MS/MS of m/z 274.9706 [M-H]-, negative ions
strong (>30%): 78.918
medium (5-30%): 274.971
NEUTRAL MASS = 275.9786
FORMULA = C13H9BrO2
DIAGNOSTIC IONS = 78.918 = bromide
RDBE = 9
SMILES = O=C(O)c1ccc(-c2cccc(Br)c2)cc1
INSTRUMENT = Orbitrap ID-X
COLLISION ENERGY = stepped or merged NCE 20/30/60
